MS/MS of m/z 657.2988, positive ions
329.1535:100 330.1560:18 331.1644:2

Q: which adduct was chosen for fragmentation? [2M+H]+. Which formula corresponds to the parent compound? C16H17FN6O. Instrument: Bruker timsTOF Pro 2. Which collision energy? 20 eV. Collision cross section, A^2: 246.3.
